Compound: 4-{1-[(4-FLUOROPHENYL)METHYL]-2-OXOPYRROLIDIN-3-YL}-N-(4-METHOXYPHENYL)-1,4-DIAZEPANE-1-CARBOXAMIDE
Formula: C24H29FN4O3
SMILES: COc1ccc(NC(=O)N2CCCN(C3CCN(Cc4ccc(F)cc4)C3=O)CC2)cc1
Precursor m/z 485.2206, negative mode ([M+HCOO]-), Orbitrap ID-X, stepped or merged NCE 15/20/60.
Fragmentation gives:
44.998 100
70.066 14 C4H8N-
134.024 11
189.103 9 C11H13N2O-
439.214 58 C24H28FN4O3-
